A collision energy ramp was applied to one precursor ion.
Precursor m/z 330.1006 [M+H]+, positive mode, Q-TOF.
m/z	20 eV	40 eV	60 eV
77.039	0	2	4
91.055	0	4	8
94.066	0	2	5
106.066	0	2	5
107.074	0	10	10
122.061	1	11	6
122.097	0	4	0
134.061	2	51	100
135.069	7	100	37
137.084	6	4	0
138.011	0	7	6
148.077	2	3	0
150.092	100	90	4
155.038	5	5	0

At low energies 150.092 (C9H12NO+) dominates the spectrum; 134.061 (C8H8NO+) does so at high energies.
Question: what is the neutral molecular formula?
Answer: C17H16ClN3O2
Question: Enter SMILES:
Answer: COc1ccc(C)cc1NCc1nc(-c2cccc(Cl)c2)no1
Question: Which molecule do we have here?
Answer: N-{[3-(3-chlorophenyl)-1,2,4-oxadiazol-5-yl]methyl}-2-methoxy-5-methylaniline
